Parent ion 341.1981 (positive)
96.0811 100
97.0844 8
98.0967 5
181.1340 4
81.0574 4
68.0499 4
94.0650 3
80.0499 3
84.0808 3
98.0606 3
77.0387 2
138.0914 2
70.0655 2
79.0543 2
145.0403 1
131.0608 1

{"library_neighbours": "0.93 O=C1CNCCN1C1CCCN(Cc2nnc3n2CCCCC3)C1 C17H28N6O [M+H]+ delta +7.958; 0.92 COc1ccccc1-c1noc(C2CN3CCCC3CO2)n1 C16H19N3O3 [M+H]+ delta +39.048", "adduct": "[M+H]+", "neutral_mass": "340.1899", "formula": "C19H24N4O2", "precursor_ion": "C19H25N4O2+", "fragments": "181.1340 C10H17N2O+, 98.0967 C6H12N+, 96.0811 C6H10N+", "smiles": "O=C1CCCN1C1CCCN(CCc2nc(-c3ccccc3)no2)C1", "instrument": "Bruker timsTOF Pro 2", "collision_energy": "60 eV", "ccs": "178.9"}
